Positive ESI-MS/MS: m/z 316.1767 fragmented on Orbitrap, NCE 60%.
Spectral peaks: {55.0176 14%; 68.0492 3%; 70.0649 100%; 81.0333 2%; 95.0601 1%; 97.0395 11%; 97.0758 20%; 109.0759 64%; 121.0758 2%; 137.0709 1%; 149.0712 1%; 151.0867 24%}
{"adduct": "[M+H]+", "precursor_ion": "C16H22N5O2+", "fragments": "151.0867 C8H11N2O+; 109.0759 C6H9N2+; 97.0758 C5H9N2+; 97.0395 C4H5N2O+; 70.0649 C4H8N+; 68.0492 C4H6N+; 55.0176 C3H3O+", "formula": "C16H21N5O2", "smiles": "C1CC(Oc2cccnn2)CN1C(=O)CCc1c(C)n[nH]c1C"}
